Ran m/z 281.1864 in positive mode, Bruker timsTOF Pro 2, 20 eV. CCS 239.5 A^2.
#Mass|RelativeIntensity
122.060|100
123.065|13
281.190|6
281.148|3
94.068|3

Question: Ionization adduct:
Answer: [M+H]+
Question: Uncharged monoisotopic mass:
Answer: 280.1787
Question: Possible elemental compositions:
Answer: C15H24N2O3 (+1.5 ppm), C13H29O4P (-4.4 ppm), C15H27ClF2 (+7.8 ppm); 12 CHNOPSFCl formulas within 10 ppm
Question: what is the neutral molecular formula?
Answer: C15H24N2O3
Question: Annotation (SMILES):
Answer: COCC1CN(C(=O)c2ccc(C)n2C)CC(C)(C)O1
